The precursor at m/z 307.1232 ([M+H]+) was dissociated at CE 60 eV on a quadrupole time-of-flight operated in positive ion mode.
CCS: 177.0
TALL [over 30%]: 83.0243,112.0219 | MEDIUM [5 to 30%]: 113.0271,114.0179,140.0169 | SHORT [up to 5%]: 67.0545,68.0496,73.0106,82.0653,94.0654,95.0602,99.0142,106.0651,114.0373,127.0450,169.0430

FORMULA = C14H18N4O2S
NAME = 1-(2-ethyl-1,3-thiazole-5-carbonyl)-4-(3-methyl-1,2,4-oxadiazol-5-yl)piperidine
SMILES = CCc1ncc(C(=O)N2CCC(c3nc(C)no3)CC2)s1
